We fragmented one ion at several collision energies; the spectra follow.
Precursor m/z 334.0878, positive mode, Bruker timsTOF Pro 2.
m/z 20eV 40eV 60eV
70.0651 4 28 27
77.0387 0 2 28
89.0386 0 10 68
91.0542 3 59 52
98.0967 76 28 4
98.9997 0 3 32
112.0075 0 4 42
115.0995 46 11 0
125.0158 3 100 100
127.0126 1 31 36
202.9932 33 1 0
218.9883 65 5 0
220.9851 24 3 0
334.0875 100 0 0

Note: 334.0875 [C14H21ClNO4S+] is the top peak at low CE, replaced by 125.0158 [C7H6Cl+] once the energy is high.
Question: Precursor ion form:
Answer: [M+H]+
Question: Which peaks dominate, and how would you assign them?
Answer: 218.9883 C8H8ClO3S+; 202.9932 C8H8ClO2S+; 125.0158 C7H6Cl+; 115.0995 C6H13NO+; 98.0967 C6H12N+; 91.0542 C7H7+; 89.0386 C7H5+; 77.0387 C6H5+
Question: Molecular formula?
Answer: C14H20ClNO4S
Question: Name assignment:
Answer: 4-(5-chloro-2-methoxy-4-methylbenzenesulfonyl)-2,6-dimethylmorpholine
Question: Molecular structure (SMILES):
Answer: COc1cc(C)c(Cl)cc1S(=O)(=O)N1CC(C)OC(C)C1
